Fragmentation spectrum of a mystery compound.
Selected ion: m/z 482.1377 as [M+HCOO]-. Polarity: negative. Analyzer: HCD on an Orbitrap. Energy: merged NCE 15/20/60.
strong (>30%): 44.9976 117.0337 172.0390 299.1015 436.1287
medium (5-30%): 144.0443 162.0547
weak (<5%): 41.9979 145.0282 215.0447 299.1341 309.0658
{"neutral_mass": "437.1387", "precursor_ion": "C24H21FN3O7-", "fragments": "41.9979 CNO-", "diagnostic_ions": "41.9979 = cyanate", "formula": "C23H20FN3O5", "groups": "amide, benzene ring, furan, pyrimidine, aryl fluoride", "smiles": "O=C(Cn1c(=O)n(-c2ccc(F)cc2)c(=O)c2oc3ccccc3c21)NCC1CCCO1"}
